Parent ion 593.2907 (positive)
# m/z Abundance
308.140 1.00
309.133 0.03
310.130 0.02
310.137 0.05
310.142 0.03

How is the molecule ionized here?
[2M+Na]+
Neutral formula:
C13H23N3O2S
Instrument:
Bruker timsTOF Pro 2
Which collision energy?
20 eV
CCS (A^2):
240.1
